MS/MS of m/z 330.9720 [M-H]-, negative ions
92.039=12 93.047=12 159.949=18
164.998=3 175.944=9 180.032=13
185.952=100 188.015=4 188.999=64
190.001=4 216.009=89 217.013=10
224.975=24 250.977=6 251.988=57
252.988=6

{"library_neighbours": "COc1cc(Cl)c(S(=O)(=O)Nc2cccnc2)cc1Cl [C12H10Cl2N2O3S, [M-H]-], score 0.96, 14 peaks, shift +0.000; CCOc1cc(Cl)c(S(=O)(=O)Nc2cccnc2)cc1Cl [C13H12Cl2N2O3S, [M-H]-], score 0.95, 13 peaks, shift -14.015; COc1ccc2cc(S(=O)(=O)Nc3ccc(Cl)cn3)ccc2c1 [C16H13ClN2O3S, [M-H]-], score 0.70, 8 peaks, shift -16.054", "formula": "C12H10Cl2N2O3S", "fragments": "251.988 C11H7ClNO2S-, 159.949 C6H2Cl2O-, 93.047 C5H5N2-, 92.039 C5H4N2-", "smiles": "COc1c(S(=O)(=O)Nc2cccnc2)ccc(Cl)c1Cl", "instrument": "Bruker timsTOF Pro 2", "collision_energy": "40 eV", "ccs": "167.8"}
